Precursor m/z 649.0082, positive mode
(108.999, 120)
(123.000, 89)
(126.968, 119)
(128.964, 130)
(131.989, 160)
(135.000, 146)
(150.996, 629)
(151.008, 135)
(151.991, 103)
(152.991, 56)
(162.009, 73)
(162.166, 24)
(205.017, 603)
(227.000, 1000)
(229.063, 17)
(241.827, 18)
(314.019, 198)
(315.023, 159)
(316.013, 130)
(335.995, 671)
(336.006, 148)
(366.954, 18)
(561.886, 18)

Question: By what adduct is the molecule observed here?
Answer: [2M+Na]+
Question: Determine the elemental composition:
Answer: C13H7N5OS2
Question: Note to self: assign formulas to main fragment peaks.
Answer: 150.996 C6H3N2OS+, 135.000 C6H3N2S+, 123.000 C5H3N2S+
Question: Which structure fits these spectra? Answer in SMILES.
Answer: c1csc(-c2nnc(Sc3ccc4nccnc4n3)o2)c1
Question: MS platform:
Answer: Bruker timsTOF Pro 2
Question: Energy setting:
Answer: 60 eV
Question: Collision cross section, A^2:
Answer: 230.3
